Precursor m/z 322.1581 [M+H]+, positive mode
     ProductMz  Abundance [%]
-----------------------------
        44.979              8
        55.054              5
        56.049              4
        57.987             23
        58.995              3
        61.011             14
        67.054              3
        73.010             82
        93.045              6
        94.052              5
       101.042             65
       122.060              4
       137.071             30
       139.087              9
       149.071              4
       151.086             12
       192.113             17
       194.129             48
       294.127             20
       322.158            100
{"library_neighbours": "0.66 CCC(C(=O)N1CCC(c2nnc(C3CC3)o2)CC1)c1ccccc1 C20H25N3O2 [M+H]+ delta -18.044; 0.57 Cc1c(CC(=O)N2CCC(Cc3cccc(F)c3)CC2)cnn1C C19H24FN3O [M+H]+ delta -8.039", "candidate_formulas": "C15H25ClFNO3 (+0.4 ppm), C16H23N3O2S (-0.9 ppm), C11H23F4N3OS (+3.2 ppm), C9H20FN9OS (+3.9 ppm); 15 CHNOPSFCl formulas within 5 ppm", "formula": "C16H23N3O2S", "fragments": "194.129 C10H16N3O+, 137.071 C7H9N2O+, 101.042 C5H9S+, 73.010 C3H5S+, 57.987 C2H2S+", "groups": "amide; methoxy; thioether; pyridine; piperazine", "smiles": "COc1cncc(N2CCN(C(=O)C3(SC)CCC3)CC2)c1", "instrument": "Orbitrap ID-X, MSn scans merged into one pseudo-MS2", "collision_energy": "merged NCE 20/40/45/60"}
